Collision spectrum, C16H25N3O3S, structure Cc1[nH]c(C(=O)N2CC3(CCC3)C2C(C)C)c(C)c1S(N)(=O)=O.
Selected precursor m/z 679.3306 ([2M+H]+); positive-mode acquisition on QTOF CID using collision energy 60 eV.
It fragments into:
strong (>30%): 201.034 230.061
medium (5-30%): 123.117 140.144
weak (<5%): 81.071 110.991 184.007 340.169
Ion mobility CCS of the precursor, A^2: 252.4
